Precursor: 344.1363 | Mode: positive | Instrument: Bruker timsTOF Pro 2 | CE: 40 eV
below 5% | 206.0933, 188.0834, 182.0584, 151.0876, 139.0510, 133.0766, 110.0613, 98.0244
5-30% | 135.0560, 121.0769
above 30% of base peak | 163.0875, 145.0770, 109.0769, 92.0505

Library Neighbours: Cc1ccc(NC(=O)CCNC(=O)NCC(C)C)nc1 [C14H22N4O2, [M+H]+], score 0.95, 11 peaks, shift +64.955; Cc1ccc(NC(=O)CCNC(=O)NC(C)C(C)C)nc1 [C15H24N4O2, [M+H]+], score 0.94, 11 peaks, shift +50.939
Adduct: [M+H]+
Candidate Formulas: C13H24ClF2N3OS (-1.9 ppm), C16H17N5O4 (+2.8 ppm), C12H25NO8S (-3.1 ppm), C8H18F5N5O4 (+3.3 ppm), C12H22FNO9 (+3.4 ppm); 58 CHNOPSFCl formulas within 10 ppm
Formula: C16H17N5O4
Precursor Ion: C16H18N5O4+
Fragments: 163.0875 C9H11N2O+, 145.0770 C9H9N2+, 135.0560 C7H7N2O+, 109.0769 C6H9N2+, 92.0505 C6H6N+
Groups: amide; nitro; urea; benzene ring; pyridine
Smiles: Cc1cccc(NC(=O)CCNC(=O)Nc2cccc([N+](=O)[O-])c2)n1
